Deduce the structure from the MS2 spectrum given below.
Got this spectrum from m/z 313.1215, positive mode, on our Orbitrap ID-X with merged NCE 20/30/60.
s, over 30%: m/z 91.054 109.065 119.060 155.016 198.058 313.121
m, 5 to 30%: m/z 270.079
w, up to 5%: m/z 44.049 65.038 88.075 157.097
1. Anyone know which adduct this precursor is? [M+H]+
2. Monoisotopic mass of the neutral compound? 312.1144
3. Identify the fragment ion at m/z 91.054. C7H7+
4. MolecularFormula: C14H20N2O4S
5. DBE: 6
6. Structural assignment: Cc1ccc(S(=O)(=O)N(C)CC(=O)N2CCOCC2)cc1
